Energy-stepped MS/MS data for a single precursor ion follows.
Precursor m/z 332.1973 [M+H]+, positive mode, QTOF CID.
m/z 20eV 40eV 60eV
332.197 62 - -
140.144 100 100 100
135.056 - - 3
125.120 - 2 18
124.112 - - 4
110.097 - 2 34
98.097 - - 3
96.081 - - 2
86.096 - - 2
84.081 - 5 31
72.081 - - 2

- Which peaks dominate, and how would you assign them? 140.144 C9H18N+, 125.120 C8H15N+, 110.097 C7H12N+, 84.081 C5H10N+
- What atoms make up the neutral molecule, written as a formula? C18H25N3O3
- Putative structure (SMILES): CC(C)C(C(=O)Nc1ccc2c(c1)NC(=O)CO2)N1CCCCC1
